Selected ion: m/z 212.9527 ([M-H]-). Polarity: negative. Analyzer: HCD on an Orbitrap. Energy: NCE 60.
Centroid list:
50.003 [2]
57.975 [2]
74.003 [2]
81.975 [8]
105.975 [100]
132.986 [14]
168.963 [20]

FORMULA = C7H3ClN2O2S
GROUPS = carboxylic acid; thiophene; pyrimidine; aryl chloride
SMILES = OC(=O)c1cc2c(Cl)ncnc2s1
NAME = 4-CHLOROTHIENO[2,3-D]PYRIMIDINE-6-CARBOXYLIC ACID
